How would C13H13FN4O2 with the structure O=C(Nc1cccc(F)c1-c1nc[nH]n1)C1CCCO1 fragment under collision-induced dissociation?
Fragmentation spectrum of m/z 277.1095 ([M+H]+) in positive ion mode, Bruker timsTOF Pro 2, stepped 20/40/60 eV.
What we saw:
[179.074,100 | 71.050,14 | 159.067,6 | 277.110,5 | 132.056,5 | 105.046,4 | 137.052,2]
